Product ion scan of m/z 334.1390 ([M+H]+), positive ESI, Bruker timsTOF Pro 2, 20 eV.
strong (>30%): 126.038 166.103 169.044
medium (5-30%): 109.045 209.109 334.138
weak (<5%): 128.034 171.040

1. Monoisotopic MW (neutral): 333.1311
2. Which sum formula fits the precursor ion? C17H21FN3OS+
3. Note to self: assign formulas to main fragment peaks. 209.109 C11H14FN2O+, 169.044 C7H9N2OS+, 166.103 C10H13FN+, 109.045 C7H6F+
4. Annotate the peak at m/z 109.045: C7H6F+
5. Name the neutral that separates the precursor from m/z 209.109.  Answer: C6H7NS
6. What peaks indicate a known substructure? 109.045 = fluorobenzyl
7. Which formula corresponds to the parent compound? C17H20FN3OS
8. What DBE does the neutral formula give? 9
9. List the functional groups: urea; benzene ring; thiazole; aryl fluoride
10. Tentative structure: Cc1nc(C(C)NC(=O)N(Cc2ccccc2F)C2CC2)cs1
